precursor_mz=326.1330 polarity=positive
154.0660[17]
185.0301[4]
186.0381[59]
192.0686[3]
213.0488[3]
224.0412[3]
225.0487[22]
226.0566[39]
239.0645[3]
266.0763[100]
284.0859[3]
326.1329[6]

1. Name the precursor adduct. [M+H]+
2. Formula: C18H19N3OS
3. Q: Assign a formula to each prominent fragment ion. 284.0859 C15H14N3OS+, 266.0763 C15H12N3S+, 239.0645 C14H11N2S+, 226.0566 C13H10N2S+, 225.0487 C13H9N2S+, 213.0488 C12H9N2S+, 154.0660 C11H8N+
4. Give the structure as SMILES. CC(C)OCc1nc(-c2cn(CCC#N)c3ccccc23)cs1
5. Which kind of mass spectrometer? Bruker timsTOF Pro 2
6. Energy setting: 20/40/60 eV combined
7. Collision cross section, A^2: 178.3
